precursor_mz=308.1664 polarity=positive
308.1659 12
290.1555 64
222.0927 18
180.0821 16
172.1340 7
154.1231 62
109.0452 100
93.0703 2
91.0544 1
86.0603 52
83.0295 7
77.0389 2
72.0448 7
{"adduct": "[M+H]+", "formula": "C17H22FNO3", "diagnostic_ions": "109.0452 = fluorobenzyl", "smiles": "C(C(=O)N1CCOCC1C1CCCC1O)c1ccc(F)cc1", "instrument": "Bruker timsTOF Pro 2", "collision_energy": "20/40/60 eV combined", "ccs": "169.4"}
